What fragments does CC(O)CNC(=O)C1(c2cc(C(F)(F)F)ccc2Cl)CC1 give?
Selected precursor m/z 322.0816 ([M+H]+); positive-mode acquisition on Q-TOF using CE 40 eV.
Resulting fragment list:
115.055 ... 9.1 "C9H7+", 133.045 ... 4.4, 150.024 ... 15.8 "C9H7Cl+", 163.036 ... 4.0 "C10H5F2+", 164.044 ... 29.6 "C10H6F2+", 183.042 ... 70.3 "C10H6F3+", 184.050 ... 69.2 "C10H7F3+", 199.013 ... 59.2, 211.048 ... 2.4, 217.003 ... 3.6 "C10H5ClF3+", 219.019 ... 100.0 "C10H7ClF3+"
